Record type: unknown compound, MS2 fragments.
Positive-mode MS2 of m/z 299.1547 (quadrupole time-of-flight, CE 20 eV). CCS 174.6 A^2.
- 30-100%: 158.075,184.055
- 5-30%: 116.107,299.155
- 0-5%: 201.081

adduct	[M+H]+
neutral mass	298.1463
precursor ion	C13H23N4O2S+
fragments	184.055 C7H10N3OS+, 158.075 C6H12N3S+, 116.107 C6H14NO+
formula	C13H22N4O2S
rdbe	5
groups	alcohol; urea
smiles	CCCCc1nnc(NC(=O)NC2(CO)CCCC2)s1
